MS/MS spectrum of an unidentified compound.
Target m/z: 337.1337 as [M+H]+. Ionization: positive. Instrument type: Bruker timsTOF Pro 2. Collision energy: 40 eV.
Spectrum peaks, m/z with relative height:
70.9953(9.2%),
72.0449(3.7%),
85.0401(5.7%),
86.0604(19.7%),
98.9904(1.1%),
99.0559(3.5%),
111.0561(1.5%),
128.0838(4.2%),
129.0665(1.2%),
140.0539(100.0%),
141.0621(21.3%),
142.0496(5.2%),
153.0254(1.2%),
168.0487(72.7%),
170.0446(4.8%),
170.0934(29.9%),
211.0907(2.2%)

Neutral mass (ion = [M+H]+): 337.1337 - 1.0073 = 336.1264 Da.
With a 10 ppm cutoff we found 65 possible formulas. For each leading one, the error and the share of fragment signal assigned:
C12H21FN4O4S -1.0 ppm, 100%
C15H20N4O3S +2.4 ppm, 100%
C13H25N2O4PS -2.5 ppm, 100%
C12H18F2N4O5 +5.6 ppm, 100%
The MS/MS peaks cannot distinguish C15H20N4O3S from C12H18F2N4O5. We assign C15H20N4O3S (+2.4 ppm error, RDBE 8).
Fragment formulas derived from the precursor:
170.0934 C7H12N3O2+, loss of C8H9NOS
168.0487 C8H10NOS+, loss of C7H11N3O2
141.0621 C7H11NS+, loss of C8H10N3O3
140.0539 C7H10NS+, loss of C8H11N3O3
128.0838 C5H10N3O+, loss of C10H11NO2S
86.0604 C4H8NO+, loss of C11H13N3O2S
85.0401 C3H5N2O+, loss of C12H16N2O2S
Name: 1-[2-(5-methyl-1,3,4-oxadiazol-2-yl)morpholin-4-yl]-2-[2-(propan-2-yl)-1,3-thiazol-4-yl]ethan-1-one; Formula: C15H20N4O3S; SMILES: Cc1nnc(C2CN(C(=O)Cc3csc(C(C)C)n3)CCO2)o1
